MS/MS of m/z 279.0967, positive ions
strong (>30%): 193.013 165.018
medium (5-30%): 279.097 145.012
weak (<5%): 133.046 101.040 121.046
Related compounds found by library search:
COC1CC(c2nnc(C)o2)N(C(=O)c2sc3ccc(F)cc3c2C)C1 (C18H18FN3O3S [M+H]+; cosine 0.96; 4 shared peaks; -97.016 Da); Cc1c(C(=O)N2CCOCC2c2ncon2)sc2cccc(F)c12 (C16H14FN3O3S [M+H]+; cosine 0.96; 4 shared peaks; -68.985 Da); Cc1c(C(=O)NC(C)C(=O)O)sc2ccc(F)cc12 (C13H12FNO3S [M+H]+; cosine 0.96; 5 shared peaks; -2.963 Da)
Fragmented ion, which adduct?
[M+H]+
Possible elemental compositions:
C6H17ClF2N6S (+0.8 ppm), C14H15FN2OS (+1.8 ppm), C19H12F2 (-4.6 ppm); 34 CHNOPSFCl formulas within 10 ppm
Identify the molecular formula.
C14H15FN2OS
Exam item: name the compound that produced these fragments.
(3R)-1-(4-fluoro-3-methyl-1-benzothiophene-2-carbonyl)pyrrolidin-3-amine
Report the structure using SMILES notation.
Cc1c(C(=O)N2CCC(N)C2)sc2cccc(F)c12
Instrument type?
Bruker timsTOF Pro 2
CE:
20/40/60 eV combined
CCS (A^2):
160.2
